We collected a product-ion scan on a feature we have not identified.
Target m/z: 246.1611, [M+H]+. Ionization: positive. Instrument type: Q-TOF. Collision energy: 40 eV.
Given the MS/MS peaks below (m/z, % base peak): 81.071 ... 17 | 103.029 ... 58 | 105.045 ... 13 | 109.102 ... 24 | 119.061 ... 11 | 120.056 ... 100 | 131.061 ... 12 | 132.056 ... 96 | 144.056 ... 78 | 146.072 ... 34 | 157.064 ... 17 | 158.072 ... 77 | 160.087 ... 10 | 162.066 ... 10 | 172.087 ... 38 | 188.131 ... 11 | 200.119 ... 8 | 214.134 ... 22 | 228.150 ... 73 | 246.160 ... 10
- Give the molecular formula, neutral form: C14H19N3O
- What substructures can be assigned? alcohol, aniline nitrogen, nitrile, pyridine, piperidine
- Output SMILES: CC1(C)CCC(CO)N(c2ccc(C#N)cn2)C1
